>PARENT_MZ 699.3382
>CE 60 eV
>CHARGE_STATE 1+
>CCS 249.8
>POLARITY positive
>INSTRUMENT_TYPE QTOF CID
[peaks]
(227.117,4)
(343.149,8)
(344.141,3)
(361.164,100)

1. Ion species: [2M+Na]+
2. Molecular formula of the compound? C19H22N4O2
3. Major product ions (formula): 361.164 C19H22N4NaO2+
4. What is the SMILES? CNC(=O)c1ccc(C(=O)N2CCCN(c3ccccc3)CC2)cn1
